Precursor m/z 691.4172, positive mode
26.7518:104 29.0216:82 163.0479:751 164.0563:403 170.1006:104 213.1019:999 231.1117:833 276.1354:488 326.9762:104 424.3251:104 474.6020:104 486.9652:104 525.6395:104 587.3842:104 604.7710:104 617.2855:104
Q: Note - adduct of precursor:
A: [2M+H]+
Q: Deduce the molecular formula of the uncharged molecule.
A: C19H27N3O3
Q: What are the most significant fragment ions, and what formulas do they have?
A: 276.1354 C14H18N3O3+, 231.1117 C13H15N2O2+, 213.1019 C13H13N2O+
Q: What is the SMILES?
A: CN(CC1CC(O)C1)C(=O)c1cccc2[nH]c(=O)n(CC(C)(C)C)c12
Q: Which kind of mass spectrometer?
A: Bruker timsTOF Pro 2
Q: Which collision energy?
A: 60 eV
Q: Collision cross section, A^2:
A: 241.9
